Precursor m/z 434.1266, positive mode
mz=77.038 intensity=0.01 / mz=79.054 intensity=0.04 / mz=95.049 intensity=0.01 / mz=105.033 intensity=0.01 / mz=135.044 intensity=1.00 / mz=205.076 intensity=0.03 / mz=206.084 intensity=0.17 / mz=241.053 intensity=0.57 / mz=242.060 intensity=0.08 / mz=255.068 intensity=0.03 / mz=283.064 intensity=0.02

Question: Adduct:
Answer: [M+H]+
Question: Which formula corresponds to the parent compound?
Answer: C24H20ClN3O3
Question: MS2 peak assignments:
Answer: 241.053 C14H10ClN2+, 206.084 C14H10N2+, 135.044 C8H7O2+, 79.054 C6H7+
Question: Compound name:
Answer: N-[(2H-1,3-BENZODIOXOL-5-YL)METHYL]-3-[2-(4-CHLOROPHENYL)IMIDAZO[1,2-A]PYRIDIN-3-YL]PROPANAMIDE
Question: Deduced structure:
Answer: O=C(CCc1c(-c2ccc(Cl)cc2)nc2ccccn12)NCc1ccc2c(c1)OCO2
Question: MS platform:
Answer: Orbitrap ID-X
Question: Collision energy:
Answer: NCE 60%
